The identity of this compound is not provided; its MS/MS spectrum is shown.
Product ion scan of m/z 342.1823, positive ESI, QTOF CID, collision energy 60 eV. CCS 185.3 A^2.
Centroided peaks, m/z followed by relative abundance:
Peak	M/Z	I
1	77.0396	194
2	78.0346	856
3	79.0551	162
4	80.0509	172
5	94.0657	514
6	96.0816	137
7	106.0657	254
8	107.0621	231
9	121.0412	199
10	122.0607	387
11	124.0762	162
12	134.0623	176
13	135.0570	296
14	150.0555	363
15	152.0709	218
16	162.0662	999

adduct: [M+H]+
neutral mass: 341.1739
formula: C19H23N3O3
smiles: O=C(c1coc(C2CCOCC2)n1)N(c1ccccn1)C1CCCC1
name: N-cyclopentyl-2-(oxan-4-yl)-N-(pyridin-2-yl)-1,3-oxazole-4-carboxamide
